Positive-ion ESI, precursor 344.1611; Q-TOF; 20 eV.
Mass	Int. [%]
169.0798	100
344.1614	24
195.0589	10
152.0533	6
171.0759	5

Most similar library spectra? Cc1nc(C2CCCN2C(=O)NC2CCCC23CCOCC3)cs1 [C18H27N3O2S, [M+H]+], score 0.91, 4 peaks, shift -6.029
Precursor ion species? [M+H]+
Which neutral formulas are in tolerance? C18H27ClFNS (+0.4 ppm), C13H24F3N3O2S (-0.9 ppm), C10H23ClFN7O3 (+1.0 ppm), C16H23F2N3OS (+2.4 ppm), C15H25ClF3NO2 (+3.6 ppm); 50 CHNOPSFCl formulas within 10 ppm
Determine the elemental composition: C16H23F2N3OS
Main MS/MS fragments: 195.0589 C9H11N2OS+, 169.0798 C8H13N2S+, 152.0533 C8H10NS+
Canonical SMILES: Cc1nc(C2CCCN2C(=O)NCC2CCC(F)(F)CC2)cs1
